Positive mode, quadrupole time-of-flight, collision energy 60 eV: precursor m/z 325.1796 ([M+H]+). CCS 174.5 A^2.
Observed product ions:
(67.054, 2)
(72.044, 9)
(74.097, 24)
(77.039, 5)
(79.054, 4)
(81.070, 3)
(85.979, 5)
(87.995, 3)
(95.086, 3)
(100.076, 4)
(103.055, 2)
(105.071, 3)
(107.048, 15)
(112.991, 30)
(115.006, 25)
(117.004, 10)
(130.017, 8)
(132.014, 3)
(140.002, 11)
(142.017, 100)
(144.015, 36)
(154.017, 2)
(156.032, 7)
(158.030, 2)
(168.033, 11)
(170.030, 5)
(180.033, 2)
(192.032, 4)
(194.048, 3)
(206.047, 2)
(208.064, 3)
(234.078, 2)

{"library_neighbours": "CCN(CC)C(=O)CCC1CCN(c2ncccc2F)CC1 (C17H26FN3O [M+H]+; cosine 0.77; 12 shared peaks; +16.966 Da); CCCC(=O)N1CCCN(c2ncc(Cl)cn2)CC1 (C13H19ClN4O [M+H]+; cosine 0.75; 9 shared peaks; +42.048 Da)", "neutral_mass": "324.1717", "candidate_formulas": "C19H26F2S (0.0 ppm), C16H25ClN4O (+2.0 ppm), C16H33ClS2 (+3.4 ppm); 33 CHNOPSFCl formulas within 10 ppm", "formula": "C16H25ClN4O", "fragments": "142.017 C5H5ClN3+, 115.006 C4H4ClN2+, 112.991 C4H2ClN2+", "smiles": "CCN(CC)C(=O)CCC1CCN(c2ncc(Cl)cn2)CC1", "name": "3-[1-(5-chloropyrimidin-2-yl)piperidin-4-yl]-N,N-diethylpropanamide"}
